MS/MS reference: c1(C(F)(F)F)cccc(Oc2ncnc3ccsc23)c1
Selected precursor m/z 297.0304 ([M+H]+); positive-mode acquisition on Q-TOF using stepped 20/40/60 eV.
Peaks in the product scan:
297.031 ... 999 C13H8F3N2OS+
172.037 ... 63
153.012 ... 46 C6H5N2OS+
145.027 ... 187 C7H4F3+
127.998 ... 30
126.001 ... 548
98.006 ... 230
95.029 ... 24
70.995 ... 99
